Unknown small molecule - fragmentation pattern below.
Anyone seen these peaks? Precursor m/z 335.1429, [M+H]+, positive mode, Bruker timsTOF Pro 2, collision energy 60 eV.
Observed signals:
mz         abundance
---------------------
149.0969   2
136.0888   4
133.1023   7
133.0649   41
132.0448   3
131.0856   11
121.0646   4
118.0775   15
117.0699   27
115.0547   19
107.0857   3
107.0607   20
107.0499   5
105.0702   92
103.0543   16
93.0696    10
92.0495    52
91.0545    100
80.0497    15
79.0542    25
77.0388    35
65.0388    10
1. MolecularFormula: C17H22N2O3S
2. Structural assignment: CC(C)(C)c1cc(S(=O)(=O)NCc2ccccn2)ccc1OC
